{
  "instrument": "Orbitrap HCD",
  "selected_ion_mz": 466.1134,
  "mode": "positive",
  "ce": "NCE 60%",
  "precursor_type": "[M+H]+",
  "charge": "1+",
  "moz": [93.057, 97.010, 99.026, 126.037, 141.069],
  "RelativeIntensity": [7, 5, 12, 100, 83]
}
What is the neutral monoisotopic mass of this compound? 465.1069
Formulas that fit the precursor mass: C18H23ClF6NO2P (+0.5 ppm), C15H27ClF2N3O5PS (-0.9 ppm), C11H22Cl2FN9O6 (+1.5 ppm), C25H23NO4S2 (-1.6 ppm), C20H27Cl2FNO4P (+4.8 ppm); 170 CHNOPSFCl formulas within 5 ppm
Which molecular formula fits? C25H23NO4S2
Label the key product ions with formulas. 141.069 C11H9+, 126.037 C6H8NS+, 99.026 C5H7S+
Functional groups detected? amide; sulfone; methoxy; benzene ring; thiophene
Structure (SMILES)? COc1ccc(S(=O)(=O)C(CNC(=O)Cc2cccc3ccccc23)c2cccs2)cc1
